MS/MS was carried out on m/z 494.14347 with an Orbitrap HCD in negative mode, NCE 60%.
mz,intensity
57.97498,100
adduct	[M+Cl]-
formula	C22H26FN5O3S
name	N-(4-fluorophenyl)-5-[3-(4-methylpiperidine-1-carbonyl)piperidine-1-carbonyl]-1,3,4-thiadiazole-2-carboxamide
smiles	CC1CCN(C(=O)C2CCCN(C(=O)c3nnc(C(=O)Nc4ccc(F)cc4)s3)C2)CC1
